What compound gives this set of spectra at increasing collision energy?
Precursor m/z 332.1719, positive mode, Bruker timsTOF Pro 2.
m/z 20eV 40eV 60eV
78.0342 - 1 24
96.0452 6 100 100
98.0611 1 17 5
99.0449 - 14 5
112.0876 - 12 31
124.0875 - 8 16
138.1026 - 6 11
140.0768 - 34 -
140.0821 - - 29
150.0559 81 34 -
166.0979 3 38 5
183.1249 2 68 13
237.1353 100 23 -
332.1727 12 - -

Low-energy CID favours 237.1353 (C11H17N4O2+), whereas high-energy CID favours 96.0452 (C5H6NO+).
Question: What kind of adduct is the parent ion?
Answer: [M+H]+
Question: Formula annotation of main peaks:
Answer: 237.1353 C11H17N4O2+, 183.1249 C8H15N4O+, 166.0979 C8H12N3O+, 150.0559 C8H8NO2+, 140.0821 C6H10N3O+, 138.1026 C7H12N3+, 124.0875 C6H10N3+, 112.0876 C5H10N3+
Question: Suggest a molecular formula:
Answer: C16H21N5O3
Question: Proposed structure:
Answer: CCc1n[nH]c(C2CN(C(=O)CCn3ccccc3=O)CCO2)n1
